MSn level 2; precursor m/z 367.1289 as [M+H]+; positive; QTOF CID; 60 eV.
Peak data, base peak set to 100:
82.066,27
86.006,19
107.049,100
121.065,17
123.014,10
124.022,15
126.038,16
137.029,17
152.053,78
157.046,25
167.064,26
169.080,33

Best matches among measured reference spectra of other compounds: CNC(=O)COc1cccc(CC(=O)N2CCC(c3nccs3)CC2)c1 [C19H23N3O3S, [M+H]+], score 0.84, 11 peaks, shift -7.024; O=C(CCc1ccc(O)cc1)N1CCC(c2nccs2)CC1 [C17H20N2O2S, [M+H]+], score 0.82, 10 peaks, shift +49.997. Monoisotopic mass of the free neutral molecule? 366.1214. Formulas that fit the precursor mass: C11H20FN6O5P (-0.2 ppm), C8H25Cl2N8O2P (+0.3 ppm), C18H20F2N2O2S (+0.7 ppm), C13H15FN8O4 (+4.4 ppm), C15H24FO7P (-7.5 ppm); 119 CHNOPSFCl formulas within 10 ppm. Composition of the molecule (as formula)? C18H20F2N2O2S. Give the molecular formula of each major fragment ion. 169.080 C8H13N2S+; 167.064 C8H11N2S+; 157.046 C8H7F2O+; 152.053 C8H10NS+; 137.029 C7H7NS+; 107.049 C7H7O+; 86.006 C3H4NS+; 82.066 C5H8N+. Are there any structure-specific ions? 107.049 = hydroxybenzyl. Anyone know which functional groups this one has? amide, benzene ring, piperidine, thiazole. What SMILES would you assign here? O=C(CCc1ccc(OC(F)F)cc1)N1CCC(c2nccs2)CC1. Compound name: 3-[4-(difluoromethoxy)phenyl]-1-[4-(1,3-thiazol-2-yl)piperidin-1-yl]propan-1-one.
